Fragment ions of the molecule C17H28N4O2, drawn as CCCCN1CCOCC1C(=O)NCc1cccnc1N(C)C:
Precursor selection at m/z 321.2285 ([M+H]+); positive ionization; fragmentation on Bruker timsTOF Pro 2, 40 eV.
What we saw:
86.060,7 92.050,23 100.076,12 112.113,3 118.066,2 123.092,7 135.092,100 142.123,94
Ion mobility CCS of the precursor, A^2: 178.1
